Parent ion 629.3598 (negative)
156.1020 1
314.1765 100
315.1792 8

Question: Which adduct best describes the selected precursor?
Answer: [2M-H]-
Question: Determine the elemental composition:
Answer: C19H25NO3
Question: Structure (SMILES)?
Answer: OC(=O)CCC1CCCN(C(=O)Cc2ccc3c(c2)CCC3)C1
Question: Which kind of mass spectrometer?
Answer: Bruker timsTOF Pro 2
Question: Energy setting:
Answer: 20 eV
Question: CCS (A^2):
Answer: 250.4
